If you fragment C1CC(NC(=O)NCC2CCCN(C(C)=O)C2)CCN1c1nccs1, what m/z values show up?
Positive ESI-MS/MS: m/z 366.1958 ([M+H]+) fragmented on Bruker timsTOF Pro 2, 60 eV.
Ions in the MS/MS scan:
w (below 5%): m/z 111.002 115.124
m (5-30%): m/z 167.065 96.081 140.108 210.070 86.007
s (above 30% of base peak): m/z 113.017 98.097 141.103 139.033
CCS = 178.1
